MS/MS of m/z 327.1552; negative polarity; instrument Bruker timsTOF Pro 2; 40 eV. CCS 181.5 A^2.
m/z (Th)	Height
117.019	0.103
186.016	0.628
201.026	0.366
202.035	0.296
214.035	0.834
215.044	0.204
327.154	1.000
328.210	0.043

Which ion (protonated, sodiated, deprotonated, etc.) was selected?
[M-H]-
What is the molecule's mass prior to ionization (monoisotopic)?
328.1623
Elemental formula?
C14H19F3N6
Interpreted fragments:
214.035 C7H3F3N5-; 202.035 C6H3F3N5-; 117.019 C5HN4-
Identify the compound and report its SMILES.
FC(F)(F)c1nc(NCCN2CCCCCC2)c2nc[nH]c2n1
What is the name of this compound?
N-[2-(azepan-1-yl)ethyl]-2-(trifluoromethyl)-9H-purin-6-amine
